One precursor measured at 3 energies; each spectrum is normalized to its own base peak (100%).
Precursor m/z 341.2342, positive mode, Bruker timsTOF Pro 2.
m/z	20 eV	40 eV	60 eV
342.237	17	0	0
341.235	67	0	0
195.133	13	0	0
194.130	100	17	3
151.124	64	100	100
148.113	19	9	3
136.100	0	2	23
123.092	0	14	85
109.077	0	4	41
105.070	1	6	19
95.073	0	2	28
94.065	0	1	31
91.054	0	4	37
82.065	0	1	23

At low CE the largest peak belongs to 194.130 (C10H16N3O+); by high CE, 151.124 (C9H15N2+) is largest.
Adduct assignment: [M+H]+
Predicted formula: C20H28N4O
Give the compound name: 3-[2-(2-methylphenyl)cyclopropyl]-1-[1-(1,3,5-trimethyl-1H-pyrazol-4-yl)propan-2-yl]urea
Can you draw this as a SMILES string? Cc1ccccc1C1CC1NC(=O)NC(C)Cc1c(C)nn(C)c1C
